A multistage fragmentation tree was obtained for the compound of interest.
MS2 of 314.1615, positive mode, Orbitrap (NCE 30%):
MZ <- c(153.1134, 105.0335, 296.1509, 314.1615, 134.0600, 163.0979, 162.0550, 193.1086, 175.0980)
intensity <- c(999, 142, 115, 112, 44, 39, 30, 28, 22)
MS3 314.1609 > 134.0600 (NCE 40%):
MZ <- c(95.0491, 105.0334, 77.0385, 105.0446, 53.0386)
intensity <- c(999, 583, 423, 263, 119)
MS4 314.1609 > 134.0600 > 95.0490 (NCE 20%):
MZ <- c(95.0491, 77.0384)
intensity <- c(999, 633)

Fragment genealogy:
C16H20N5O2+ -(C8H12N4O)-> C8H8NO+ -(C2HN)-> C6H7O+
Question: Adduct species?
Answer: [M+H]+
Question: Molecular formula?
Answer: C16H19N5O2
Question: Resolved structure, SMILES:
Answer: CN(C)c1ccnc(CNC(=O)CNC(=O)c2ccccc2)n1
